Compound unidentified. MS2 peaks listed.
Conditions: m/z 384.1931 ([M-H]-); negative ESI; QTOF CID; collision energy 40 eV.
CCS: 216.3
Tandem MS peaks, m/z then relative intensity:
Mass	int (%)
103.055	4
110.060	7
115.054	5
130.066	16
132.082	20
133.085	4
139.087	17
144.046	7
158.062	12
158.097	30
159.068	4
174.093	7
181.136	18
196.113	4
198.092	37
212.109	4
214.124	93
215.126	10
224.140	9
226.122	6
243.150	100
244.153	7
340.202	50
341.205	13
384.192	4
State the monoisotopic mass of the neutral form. 385.2002
Which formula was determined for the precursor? C21H26N3O4-
Which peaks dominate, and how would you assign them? 340.202 C20H26N3O2-, 243.150 C15H19N2O-, 214.124 C14H16NO-, 198.092 C13H12NO-, 181.136 C10H17N2O-, 158.097 C11H12N-, 139.087 C7H11N2O-, 132.082 C9H10N-
Which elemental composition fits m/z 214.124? C14H16NO-
Losses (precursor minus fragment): CO2 (carbon dioxide) to 340.202
From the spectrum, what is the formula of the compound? C21H27N3O4
Double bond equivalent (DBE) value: 10
Functional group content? carboxylic acid; amide; urea; benzene ring; piperidine; pyrrolidine
Substance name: 2-[1-(pyrrolidine-1-carbonyl)piperidine-3-carbonyl]-1,2,3,4-tetrahydroisoquinoline-5-carboxylic acid
Enter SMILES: O=C(O)c1cccc2c1CCN(C(=O)C1CCCN(C(=O)N3CCCC3)C1)C2
